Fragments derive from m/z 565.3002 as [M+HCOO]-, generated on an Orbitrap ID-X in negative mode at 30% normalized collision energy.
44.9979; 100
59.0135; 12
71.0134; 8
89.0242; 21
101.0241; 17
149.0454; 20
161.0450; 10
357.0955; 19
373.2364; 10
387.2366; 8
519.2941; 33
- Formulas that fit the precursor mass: C21H47F2N4O4PS (-0.7 ppm), C23H37FN10O3 (-2.7 ppm), C29H44O8 (-3.1 ppm), C30H48O3S2 (-4.8 ppm); 91 CHNOPSFCl formulas within 5 ppm
- Give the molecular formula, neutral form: C29H44O8
- Major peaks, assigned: 519.2941 C29H43O8-, 373.2364 C23H33O4-, 161.0450 C6H9O5-, 149.0454 C5H9O5-, 101.0241 C4H5O3-, 89.0242 C3H5O3-, 59.0135 C2H3O2-, 44.9979 CHO2-
- Which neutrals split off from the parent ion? CH2O2 (formic acid from the adduct) to 519.2941
- Key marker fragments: 59.0135 = acetate or sugar cross-ring ion
- State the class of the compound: Steroids and steroid derivatives / Steroid lactones
- Annotated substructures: lactone, alcohol, glycoside, steroid-type tetracycle
- Substance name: Evomonoside
- What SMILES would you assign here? CC1OC(OC2CCC3(C)C(CCC4C3CCC3(C)C(C5=CC(=O)OC5)CCC43O)C2)C(O)C(O)C1O
- Taxa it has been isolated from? Erysimum marshallii, Thevetia peruviana, Thevetia ahouai
